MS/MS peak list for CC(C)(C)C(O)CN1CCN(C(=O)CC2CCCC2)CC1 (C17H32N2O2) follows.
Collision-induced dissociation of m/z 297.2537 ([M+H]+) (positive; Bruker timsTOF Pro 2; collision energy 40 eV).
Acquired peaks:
strong (>30%): 83.086 99.092 113.108 169.171 180.139 187.181
medium (5-30%): 84.068 154.124 209.166 223.181 254.212
weak (<5%): 84.081 111.081 144.139
Collision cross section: 185.4
